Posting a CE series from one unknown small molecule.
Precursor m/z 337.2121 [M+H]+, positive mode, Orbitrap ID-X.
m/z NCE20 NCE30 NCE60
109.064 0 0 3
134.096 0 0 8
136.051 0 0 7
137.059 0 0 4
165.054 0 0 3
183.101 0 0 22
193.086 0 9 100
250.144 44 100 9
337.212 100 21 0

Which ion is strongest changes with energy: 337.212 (C18H29N2O4+) at the low end, 193.086 (C11H13O3+) at the high end.
Formula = C18H28N2O4
Smiles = CCOc1cc(OCC)cc(C(=O)NCCCN2CCOCC2)c1
